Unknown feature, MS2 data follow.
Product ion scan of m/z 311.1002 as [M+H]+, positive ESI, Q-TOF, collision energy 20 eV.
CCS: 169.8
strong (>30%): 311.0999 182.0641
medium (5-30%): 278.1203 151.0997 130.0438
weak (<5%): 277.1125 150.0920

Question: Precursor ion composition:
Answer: C13H19N4OS2+
Question: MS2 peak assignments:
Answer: 182.0641 C9H12NOS+; 150.0920 C9H12NO+; 130.0438 C4H8N3S+
Question: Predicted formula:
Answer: C13H18N4OS2
Question: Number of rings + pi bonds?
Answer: 7
Question: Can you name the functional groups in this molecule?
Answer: methoxy, aniline nitrogen, thioether, pyridine
Question: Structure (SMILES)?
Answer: CN(C)c1nnc(SCc2ncc(C)c(OC)c2C)s1
